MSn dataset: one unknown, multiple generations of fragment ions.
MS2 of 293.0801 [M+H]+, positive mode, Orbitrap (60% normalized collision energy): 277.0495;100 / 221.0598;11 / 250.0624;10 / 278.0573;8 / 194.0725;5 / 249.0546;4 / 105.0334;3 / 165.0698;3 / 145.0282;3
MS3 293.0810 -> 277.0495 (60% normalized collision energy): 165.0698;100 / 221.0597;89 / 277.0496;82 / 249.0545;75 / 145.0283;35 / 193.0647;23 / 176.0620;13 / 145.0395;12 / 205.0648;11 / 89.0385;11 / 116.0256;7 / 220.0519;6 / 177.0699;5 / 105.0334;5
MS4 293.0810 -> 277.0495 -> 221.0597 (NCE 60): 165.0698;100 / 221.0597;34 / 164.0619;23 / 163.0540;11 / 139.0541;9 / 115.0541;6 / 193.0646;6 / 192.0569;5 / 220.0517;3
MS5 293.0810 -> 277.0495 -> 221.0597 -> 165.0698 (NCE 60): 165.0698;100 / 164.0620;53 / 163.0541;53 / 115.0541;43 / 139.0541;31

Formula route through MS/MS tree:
C18H13O4+ -(CH4)-> C17H9O4+ -(C2O2)-> C15H9O2+ -(C2O2)-> C13H9+
{"formula": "C18H12O4", "smiles": "COc1c(-c2ccccc2)oc2c(ccc3occc32)c1=O", "name": "Karanjin", "reported_from": "Pongamia pinnata, Lonchocarpus heptaphyllus, Millettia pulchra, Millettia leucantha"}
